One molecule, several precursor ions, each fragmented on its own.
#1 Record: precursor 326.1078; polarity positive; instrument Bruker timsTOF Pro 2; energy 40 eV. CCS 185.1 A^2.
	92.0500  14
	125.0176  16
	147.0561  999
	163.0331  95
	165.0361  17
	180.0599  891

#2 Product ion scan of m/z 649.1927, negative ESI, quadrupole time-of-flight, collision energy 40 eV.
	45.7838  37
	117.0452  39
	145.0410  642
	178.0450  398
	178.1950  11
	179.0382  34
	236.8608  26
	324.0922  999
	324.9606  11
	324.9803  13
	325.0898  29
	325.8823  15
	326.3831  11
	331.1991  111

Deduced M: 325.1005 from 326.1078 as [M+H]+; 325.1000 from 649.1927 as [2M-H]-.
{"formula": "C16H15N5OS", "fragments": "from the [2M-H]- precursor, 324.0922 C16H14N5OS-; 178.0450 C8H8N3S-; 145.0410 C8H5N2O-; 117.0452 C7H5N2-", "smiles": "CCc1nc(NCc2ccc3[nH]c(=O)[nH]c3c2)c2ccsc2n1"}
